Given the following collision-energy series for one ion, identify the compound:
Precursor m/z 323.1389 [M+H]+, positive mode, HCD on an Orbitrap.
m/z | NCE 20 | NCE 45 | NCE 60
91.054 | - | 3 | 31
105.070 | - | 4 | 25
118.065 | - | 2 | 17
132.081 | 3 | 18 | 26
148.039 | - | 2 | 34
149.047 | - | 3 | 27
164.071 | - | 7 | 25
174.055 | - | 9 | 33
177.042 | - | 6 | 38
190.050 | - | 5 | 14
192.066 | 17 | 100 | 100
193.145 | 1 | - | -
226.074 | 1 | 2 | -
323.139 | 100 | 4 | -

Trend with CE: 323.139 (C19H19N2O3+) dominant early, 192.066 (C10H10NO3+) dominant late.
fragments	192.066 C10H10NO3+, 190.050 C10H8NO3+, 177.042 C9H7NO3+, 174.055 C10H8NO2+, 164.071 C9H10NO2+, 149.047 C8H7NO2+, 148.039 C8H6NO2+, 132.081 C9H10N+
formula	C19H18N2O3
smiles	COc1ccc2c(c1OC)C(=O)N1N=C(c3ccc(C)cc3)CC21
